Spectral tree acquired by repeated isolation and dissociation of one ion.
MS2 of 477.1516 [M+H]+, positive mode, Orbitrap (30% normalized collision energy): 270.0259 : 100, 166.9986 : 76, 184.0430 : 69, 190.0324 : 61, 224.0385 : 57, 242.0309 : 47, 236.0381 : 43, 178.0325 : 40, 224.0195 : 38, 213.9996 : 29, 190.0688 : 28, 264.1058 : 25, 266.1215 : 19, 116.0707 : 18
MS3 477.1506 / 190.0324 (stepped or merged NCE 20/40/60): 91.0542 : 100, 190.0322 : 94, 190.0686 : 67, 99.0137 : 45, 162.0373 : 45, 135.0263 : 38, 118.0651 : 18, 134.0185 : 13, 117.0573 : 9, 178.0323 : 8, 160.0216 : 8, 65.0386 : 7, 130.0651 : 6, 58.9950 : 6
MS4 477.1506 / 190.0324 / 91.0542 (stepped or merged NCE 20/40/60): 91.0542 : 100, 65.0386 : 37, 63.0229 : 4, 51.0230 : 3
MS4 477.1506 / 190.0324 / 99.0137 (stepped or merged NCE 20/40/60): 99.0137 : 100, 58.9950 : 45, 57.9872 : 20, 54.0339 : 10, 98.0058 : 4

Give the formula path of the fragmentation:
C23H29N2O5S2+, minus C13H21NO4S gives C10H8NOS+, minus C3HNOS gives C7H7+
C23H29N2O5S2+, minus C13H21NO4S gives C10H8NOS+, minus C6H3O gives C4H5NS+
1. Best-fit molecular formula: C23H28N2O5S2
2. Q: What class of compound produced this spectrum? Carboxylic acids and derivatives / Amino acids, peptides, and analogues
3. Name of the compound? Temocapril
4. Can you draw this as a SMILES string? CCOC(=O)C(CCc1ccccc1)NC1CSC(c2cccs2)CN(CC(=O)O)C1=O
